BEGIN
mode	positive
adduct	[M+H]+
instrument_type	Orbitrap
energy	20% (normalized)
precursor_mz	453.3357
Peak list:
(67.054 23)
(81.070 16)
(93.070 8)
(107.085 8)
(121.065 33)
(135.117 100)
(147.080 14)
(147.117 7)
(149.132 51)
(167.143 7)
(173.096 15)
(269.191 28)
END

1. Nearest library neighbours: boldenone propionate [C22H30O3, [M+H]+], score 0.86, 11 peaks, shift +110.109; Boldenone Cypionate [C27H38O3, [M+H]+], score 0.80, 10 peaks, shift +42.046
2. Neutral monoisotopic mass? 452.3290
3. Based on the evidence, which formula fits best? C30H44O3
4. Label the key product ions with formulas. 269.191 C19H25O+, 149.132 C11H17+, 135.117 C10H15+, 121.065 C8H9O+, 67.054 C5H7+
5. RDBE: 9
6. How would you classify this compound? Steroids and steroid derivatives / Steroid esters
7. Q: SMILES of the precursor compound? C=CCCCCCCCCC(=O)OC1CCC2C3CCC4=CC(=O)C=CC4(C)C3CCC12C
8. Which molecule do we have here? Boldenone undecylenate
